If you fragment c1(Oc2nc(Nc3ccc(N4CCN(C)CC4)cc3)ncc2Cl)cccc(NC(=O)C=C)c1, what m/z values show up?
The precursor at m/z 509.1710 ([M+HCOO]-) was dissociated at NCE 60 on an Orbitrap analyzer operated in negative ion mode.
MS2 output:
+++, > 30 %: m/z 108.0451 120.0451 162.0556
++, 5–30 %: m/z 187.0508 215.1295 318.1116
+, ≤ 5 %: m/z 157.0642 186.0668
